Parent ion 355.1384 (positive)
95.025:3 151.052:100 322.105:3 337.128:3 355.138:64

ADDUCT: [M+H]+
FORMULA: C16H17F3N4O2
FRAGMENTS: 337.128 C16H16F3N4O+; 322.105 C15H13F3N4O+; 151.052 C7H7N2O2+
NAME: N-[2-(dimethylamino)-5-(trifluoromethyl)phenyl]-5H,6H,7H-pyrazolo[3,2-b][1,3]oxazine-2-carboxamide
SMILES: CN(C)c1ccc(C(F)(F)F)cc1NC(=O)c1cc2n(n1)CCCO2
INSTRUMENT: Bruker timsTOF Pro 2
COLLISION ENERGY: stepped 20/40/60 eV
CCS: 181.8
